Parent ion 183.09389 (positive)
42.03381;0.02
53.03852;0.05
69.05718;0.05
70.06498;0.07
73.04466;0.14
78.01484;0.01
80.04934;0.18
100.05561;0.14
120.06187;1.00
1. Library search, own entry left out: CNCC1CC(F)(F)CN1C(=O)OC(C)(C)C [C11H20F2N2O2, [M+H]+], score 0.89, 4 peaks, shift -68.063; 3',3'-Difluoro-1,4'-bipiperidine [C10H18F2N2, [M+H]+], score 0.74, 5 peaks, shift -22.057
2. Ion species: [M+H]+
3. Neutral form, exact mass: 182.0867
4. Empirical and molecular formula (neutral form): C6H12F2N2O2
5. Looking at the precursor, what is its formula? C6H13F2N2O2+
6. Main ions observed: 120.06187 C5H8F2N+, 100.05561 C5H7FN+, 70.06498 C4H8N+
7. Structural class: Amino acids, peptides, and analogues
8. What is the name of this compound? Eflornithine
9. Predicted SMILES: C(CCN)C(N)(C(=O)O)C(F)F
10. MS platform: Orbitrap ID-X
11. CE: NCE 60
